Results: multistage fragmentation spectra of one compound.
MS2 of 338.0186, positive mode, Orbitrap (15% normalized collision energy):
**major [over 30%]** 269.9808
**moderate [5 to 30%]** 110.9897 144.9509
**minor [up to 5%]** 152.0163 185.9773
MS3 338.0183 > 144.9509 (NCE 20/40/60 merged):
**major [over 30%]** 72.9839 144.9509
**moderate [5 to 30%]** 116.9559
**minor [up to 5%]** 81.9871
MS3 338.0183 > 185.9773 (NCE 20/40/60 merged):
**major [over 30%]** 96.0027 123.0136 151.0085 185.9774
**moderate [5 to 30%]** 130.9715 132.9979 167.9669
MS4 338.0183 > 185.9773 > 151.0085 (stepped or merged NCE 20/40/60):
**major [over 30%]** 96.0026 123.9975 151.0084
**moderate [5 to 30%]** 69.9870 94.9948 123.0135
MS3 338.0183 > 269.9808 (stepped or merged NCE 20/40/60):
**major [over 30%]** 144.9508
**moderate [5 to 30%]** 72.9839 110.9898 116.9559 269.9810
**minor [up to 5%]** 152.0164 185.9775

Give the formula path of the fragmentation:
C14H13ClN3OS2+ -(C9H11N3S)-> C5H2ClOS+
C14H13ClN3OS2+ -(C7H8N2S)-> C7H5ClNOS+ -(Cl)-> C7H5NOS+
C14H13ClN3OS2+ -(C3H4N2)-> C11H9ClNOS2+
adduct: [M+H]+
formula: C14H12ClN3OS2
smiles: O=C(NCC(c1cccs1)n1cccn1)c1ccc(Cl)s1
